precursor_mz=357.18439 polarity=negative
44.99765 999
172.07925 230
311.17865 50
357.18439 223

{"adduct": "[M+HCOO]-", "formula": "C16H28N2O2S", "precursor_ion": "C17H29N2O4S-", "neutral_losses": "CH2O2 (formic acid from the adduct) to 311.17865", "groups": "amide; thioether", "smiles": "O=C(CCSCCC(=O)NC1CCCC1)NC1CCCC1", "instrument": "Orbitrap ID-X", "collision_energy": "15% (normalized)"}
